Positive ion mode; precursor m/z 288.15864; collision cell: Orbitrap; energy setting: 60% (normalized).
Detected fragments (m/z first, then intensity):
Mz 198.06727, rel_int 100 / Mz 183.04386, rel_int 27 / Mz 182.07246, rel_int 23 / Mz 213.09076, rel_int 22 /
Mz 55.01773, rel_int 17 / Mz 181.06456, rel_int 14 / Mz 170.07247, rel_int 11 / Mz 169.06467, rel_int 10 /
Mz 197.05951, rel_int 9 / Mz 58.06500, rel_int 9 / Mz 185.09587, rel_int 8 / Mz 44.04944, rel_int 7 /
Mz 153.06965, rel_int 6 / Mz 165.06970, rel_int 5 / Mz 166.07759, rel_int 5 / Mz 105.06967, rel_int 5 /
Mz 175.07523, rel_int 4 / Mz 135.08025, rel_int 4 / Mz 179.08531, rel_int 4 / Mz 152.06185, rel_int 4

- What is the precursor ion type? [M+H]+
- Formula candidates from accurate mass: C7H19F2N7O3 (-1.3 ppm), C15H23F2NS (-2.0 ppm), C10H18FN7O2 (+2.7 ppm), C17H21NO3 (-2.7 ppm), C9H23ClFN5O2 (-3.7 ppm); 9 CHNOPSFCl formulas within 5 ppm
- Write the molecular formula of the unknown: C17H21NO3
- Exercise: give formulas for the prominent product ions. 213.09076 C14H13O2+; 198.06727 C13H10O2+; 183.04386 C12H7O2+; 182.07246 C13H10O+; 181.06456 C13H9O+; 170.07247 C12H10O+; 169.06467 C12H9O+; 55.01773 C3H3O+
- Unsaturation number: 8
- Class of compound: Alkaloids and derivatives > Amaryllidaceae alkaloids > Galanthamine-type amaryllidaceae alkaloids
- State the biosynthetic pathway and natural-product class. Alkaloids / Tyrosine alkaloids / Amarylidaceae alkaloids
- Report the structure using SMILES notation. COc1ccc2c3c1OC1CC(O)C=CC31CCN(C)C2
- Assigned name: galanthamine
- Known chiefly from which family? Amaryllidaceae
